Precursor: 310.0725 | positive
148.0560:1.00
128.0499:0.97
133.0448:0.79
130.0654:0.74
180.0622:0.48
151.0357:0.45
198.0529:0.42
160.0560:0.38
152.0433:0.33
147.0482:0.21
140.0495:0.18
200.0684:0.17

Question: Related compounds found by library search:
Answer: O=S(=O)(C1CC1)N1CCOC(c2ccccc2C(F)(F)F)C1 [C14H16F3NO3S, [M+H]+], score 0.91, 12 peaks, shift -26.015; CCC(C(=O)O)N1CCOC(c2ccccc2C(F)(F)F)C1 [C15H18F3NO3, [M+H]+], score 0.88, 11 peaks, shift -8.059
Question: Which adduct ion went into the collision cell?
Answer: [M+H]+
Question: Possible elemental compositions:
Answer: C12H14F3NO3S (+1.9 ppm), C8H13F5N3O2P (-4.3 ppm), C14H15NO5S (-6.1 ppm), C9H15N3O7S (+7.0 ppm); 60 CHNOPSFCl formulas within 10 ppm
Question: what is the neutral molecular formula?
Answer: C12H14F3NO3S
Question: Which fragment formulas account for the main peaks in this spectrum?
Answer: 180.0622 C10H8F2N+, 133.0448 C9H6F+, 130.0654 C9H8N+
Question: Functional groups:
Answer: sulfonamide, benzene ring, morpholine, trifluoromethyl
Question: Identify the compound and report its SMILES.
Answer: CS(=O)(=O)N1CCOC(c2ccccc2C(F)(F)F)C1
Question: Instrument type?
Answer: Bruker timsTOF Pro 2
Question: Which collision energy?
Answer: 60 eV
